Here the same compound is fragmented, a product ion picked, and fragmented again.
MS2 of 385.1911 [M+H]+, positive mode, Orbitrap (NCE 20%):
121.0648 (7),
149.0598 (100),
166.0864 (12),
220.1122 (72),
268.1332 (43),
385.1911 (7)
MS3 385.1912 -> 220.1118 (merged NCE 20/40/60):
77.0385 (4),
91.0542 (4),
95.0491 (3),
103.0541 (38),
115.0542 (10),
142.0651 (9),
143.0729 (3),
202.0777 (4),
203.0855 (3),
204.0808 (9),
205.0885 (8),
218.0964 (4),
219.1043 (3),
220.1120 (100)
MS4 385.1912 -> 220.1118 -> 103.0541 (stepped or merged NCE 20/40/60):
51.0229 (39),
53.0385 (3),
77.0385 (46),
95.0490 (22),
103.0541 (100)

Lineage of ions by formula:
C25H25N2O2+ -(C9H11NO2)-> C16H14N+ -(C8H7N)-> C8H7+
{"formula": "C25H24N2O2", "smiles": "CCOc1ccccc1C(=O)NCC(c1ccccc1)c1c[nH]c2ccccc12"}
